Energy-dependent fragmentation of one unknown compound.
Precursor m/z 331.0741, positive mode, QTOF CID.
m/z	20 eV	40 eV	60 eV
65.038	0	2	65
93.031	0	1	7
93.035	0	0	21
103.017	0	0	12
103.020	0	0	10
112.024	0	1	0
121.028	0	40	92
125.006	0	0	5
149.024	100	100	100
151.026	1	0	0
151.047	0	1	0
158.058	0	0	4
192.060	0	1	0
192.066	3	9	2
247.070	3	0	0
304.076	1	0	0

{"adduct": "[M+H]+", "fragments": "149.024 C8H5O3+, 121.028 C7H5O2+, 103.017 C7H3O+, 93.035 C6H5O+", "formula": "C16H14N2O4S", "name": "4-[3-oxo-2-(thiophen-2-yl)piperazine-1-carbonyl]benzoic acid", "smiles": "c1cc(C(=O)O)ccc1C(=O)N1CCNC(=O)C1c1cccs1"}
